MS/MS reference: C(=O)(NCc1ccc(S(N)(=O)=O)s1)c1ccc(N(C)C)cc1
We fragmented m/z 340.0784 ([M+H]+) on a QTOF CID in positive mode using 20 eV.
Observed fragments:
mass | intensity
---: | ---:
148.076 | 1.00
340.079 | 0.44
175.984 | 0.17
275.087 | 0.13
259.090 | 0.09
164.095 | 0.04
165.103 | 0.04
113.006 | 0.04
112.022 | 0.03
Ion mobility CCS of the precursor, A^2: 186.3
